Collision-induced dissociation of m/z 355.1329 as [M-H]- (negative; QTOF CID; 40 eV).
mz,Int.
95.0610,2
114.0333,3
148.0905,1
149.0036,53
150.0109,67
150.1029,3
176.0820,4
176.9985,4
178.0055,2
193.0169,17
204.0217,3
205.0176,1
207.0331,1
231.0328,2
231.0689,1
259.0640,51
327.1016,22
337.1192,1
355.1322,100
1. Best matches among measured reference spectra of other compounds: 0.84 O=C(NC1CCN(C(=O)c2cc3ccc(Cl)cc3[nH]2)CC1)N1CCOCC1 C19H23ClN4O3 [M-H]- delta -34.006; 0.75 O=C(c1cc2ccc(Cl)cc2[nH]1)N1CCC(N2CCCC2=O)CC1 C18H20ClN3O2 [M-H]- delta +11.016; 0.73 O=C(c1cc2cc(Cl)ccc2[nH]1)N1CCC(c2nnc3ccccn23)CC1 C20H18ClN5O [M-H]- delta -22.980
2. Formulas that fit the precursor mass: C19H21ClN4O (-0.6 ppm), C16H27ClF2O2S (+3.8 ppm), C21H21FO4 (-6.2 ppm), C10H22F2N8S2 (+7.0 ppm); 77 CHNOPSFCl formulas within 10 ppm
3. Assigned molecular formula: C19H21ClN4O
4. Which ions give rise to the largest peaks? 327.1016 C17H16ClN4O-; 259.0640 C14H12ClN2O-; 193.0169 C9H6ClN2O-; 150.0109 C8H5ClN-; 149.0036 C8H4ClN-
5. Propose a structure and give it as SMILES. CCn1ccnc1C1CCCCN1C(=O)c1cc2cc(Cl)ccc2[nH]1
